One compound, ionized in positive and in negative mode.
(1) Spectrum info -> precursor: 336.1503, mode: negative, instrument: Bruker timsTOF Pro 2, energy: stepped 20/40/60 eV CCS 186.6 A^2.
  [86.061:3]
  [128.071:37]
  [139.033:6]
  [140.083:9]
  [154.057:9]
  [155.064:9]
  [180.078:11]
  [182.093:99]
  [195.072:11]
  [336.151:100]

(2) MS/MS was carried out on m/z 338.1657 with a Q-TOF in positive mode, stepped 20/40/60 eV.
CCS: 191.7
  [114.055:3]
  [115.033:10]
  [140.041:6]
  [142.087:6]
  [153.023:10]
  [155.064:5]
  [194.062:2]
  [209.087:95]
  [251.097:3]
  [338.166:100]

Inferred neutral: 337.1576 from 336.1503 as [M-H]-; 337.1584 from 338.1657 as [M+H]+
Formula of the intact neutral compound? C15H23N5O2S
Fragmentation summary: from the [M+H]+ precursor, 251.097 C11H15N4OS+; 209.087 C9H13N4S+; 153.023 C5H5N4S+; 142.087 C7H12NO2+
What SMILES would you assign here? CC(C)(C)c1cn2nc(NCCC(=O)N3CCOCC3)sc2n1
What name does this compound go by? 3-({6-tert-butylimidazo[2,1-b][1,3,4]thiadiazol-2-yl}amino)-1-(morpholin-4-yl)propan-1-one
